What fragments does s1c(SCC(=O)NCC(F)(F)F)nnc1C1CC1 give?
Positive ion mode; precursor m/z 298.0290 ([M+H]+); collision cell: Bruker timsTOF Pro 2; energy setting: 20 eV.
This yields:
95.060:3 123.056:20 199.000:100 200.996:10 298.030:22
CCS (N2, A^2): 160.7
